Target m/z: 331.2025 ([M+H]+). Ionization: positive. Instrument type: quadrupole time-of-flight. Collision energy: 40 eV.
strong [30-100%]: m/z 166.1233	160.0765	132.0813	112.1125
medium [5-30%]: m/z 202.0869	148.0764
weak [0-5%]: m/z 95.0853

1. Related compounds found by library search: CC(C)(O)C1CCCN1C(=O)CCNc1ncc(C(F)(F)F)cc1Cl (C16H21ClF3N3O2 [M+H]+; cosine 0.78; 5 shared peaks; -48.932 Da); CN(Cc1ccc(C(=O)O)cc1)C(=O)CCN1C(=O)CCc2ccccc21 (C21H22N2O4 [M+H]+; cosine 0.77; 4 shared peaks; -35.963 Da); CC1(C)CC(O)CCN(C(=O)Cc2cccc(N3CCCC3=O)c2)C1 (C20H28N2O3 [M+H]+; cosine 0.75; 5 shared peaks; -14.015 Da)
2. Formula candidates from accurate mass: C19H26N2O3 (+2.7 ppm), C9H24F2N8O3 (+3.9 ppm), C13H27N6O2P (+5.8 ppm), C14H24F2N6O (-8.3 ppm); 25 CHNOPSFCl formulas within 10 ppm
3. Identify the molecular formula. C19H26N2O3
4. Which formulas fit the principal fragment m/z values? 160.0765 C10H10NO+, 132.0813 C9H10N+, 112.1125 C7H14N+
5. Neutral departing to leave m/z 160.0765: C9H17NO2
6. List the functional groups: amide, lactam, alcohol, benzene ring, pyrrolidine
7. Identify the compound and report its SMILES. CC(C)(O)C1CCCN1C(=O)CCN1C(=O)CCc2ccccc21
